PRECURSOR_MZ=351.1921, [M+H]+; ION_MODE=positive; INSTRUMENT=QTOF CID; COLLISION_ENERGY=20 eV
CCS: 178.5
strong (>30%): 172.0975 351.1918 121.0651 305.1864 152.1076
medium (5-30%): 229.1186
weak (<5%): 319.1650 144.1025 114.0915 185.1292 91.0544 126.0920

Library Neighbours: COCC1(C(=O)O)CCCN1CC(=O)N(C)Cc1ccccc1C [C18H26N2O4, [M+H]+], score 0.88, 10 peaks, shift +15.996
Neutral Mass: 350.1842
Formula: C18H26N2O5
Fragments: 319.1650 C17H23N2O4+; 305.1864 C17H25N2O3+; 229.1186 C10H17N2O4+; 172.0975 C8H14NO3+; 152.1076 C9H14NO+; 121.0651 C8H9O+
Smiles: COCC1(C(=O)O)CCCN1CC(=O)N(C)Cc1ccccc1OC
Name: 2-(methoxymethyl)-1-({[(2-methoxyphenyl)methyl](methyl)carbamoyl}methyl)pyrrolidine-2-carboxylic acid
